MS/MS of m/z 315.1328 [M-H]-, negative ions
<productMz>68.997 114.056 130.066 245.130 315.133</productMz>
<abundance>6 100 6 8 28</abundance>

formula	C15H19F3N2O2
smiles	CCC(CO)NC(=O)NC1(C(F)(F)F)CCc2ccccc21
name	3-[(2R)-1-hydroxybutan-2-yl]-1-[1-(trifluoromethyl)-2,3-dihydro-1H-inden-1-yl]urea
instrument	Bruker timsTOF Pro 2
collision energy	20/40/60 eV combined
ccs	168.1
